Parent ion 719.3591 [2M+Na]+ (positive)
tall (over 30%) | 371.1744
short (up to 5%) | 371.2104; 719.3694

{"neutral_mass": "348.1849", "formula": "C19H25FN2O3", "fragments": "371.1744 C19H25FN2NaO3+", "instrument": "Bruker timsTOF Pro 2", "collision_energy": "20 eV", "ccs": "257.2"}
